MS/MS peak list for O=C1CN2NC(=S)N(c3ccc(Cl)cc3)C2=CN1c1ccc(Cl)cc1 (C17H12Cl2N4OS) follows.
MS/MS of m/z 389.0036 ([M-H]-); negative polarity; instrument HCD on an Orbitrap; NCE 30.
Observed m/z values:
strong (>30%): 57.9750
medium (5-30%): 151.0056 236.0036
weak (<5%): 208.9929
